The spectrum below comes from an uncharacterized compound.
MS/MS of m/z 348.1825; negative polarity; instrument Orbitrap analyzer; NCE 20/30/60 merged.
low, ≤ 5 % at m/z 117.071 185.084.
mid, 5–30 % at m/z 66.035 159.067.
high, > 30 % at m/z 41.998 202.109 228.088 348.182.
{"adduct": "[M-H]-", "precursor_ion": "C20H22N5O-", "fragments": "228.088 C11H10N5O-; 202.109 C10H12N5-; 159.067 C8H7N4-; 66.035 C4H4N-; 41.998 CNO-", "diagnostic_ions": "41.998 = cyanate", "formula": "C20H23N5O", "smiles": "c1(NCCNC(=O)C(CC)c2ccccc2)ccc(-n2cccc2)nn1"}
